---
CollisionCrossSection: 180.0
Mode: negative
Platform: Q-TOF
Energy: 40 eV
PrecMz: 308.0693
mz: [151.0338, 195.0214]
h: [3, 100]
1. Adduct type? [M-H]-
2. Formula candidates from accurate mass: C15H16ClNO4 (-0.7 ppm), C13H12FN3O5 (+1.5 ppm), C10H19ClF3NO2S (-3.7 ppm), C13H13ClFN5O (-8.7 ppm); 54 CHNOPSFCl formulas within 10 ppm
3. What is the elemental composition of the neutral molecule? C15H16ClNO4
4. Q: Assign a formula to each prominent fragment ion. 151.0338 C9H8Cl-
5. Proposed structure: O=C(O)C1COCCN1C(=O)C1CC1c1ccccc1Cl
